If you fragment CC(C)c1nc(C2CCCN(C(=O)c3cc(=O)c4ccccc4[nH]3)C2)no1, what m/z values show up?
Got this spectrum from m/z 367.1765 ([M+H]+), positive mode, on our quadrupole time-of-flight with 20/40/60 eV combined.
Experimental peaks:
strong (>30%): 144.0449 [C9H6NO+] 367.1769 [C20H23N4O3+]
medium (5-30%): 89.0390 116.0498 [C8H6N+] 126.1029 [C6H12N3+] 196.1449 [C10H18N3O+] 297.1349 [C16H17N4O2+]
weak (<5%): 162.0554
Ion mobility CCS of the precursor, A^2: 188.5
